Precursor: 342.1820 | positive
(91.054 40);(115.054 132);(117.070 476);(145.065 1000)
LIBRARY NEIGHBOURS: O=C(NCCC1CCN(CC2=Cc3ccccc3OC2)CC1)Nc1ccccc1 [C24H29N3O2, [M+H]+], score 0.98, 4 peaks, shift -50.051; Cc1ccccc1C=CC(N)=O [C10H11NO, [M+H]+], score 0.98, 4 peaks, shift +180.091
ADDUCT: [M+H]+
CANDIDATE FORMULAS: C19H23N3O3 (+2.3 ppm), C9H24FN9O2S (-3.1 ppm), C12H20FN9O2 (+6.8 ppm); 41 CHNOPSFCl formulas within 10 ppm
FORMULA: C19H23N3O3
SMILES: Cc1noc(C(NC(=O)c2cccc3c2CCC3)C2CCOCC2)n1
INSTRUMENT: Bruker timsTOF Pro 2
COLLISION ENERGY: 40 eV
CCS: 184.1
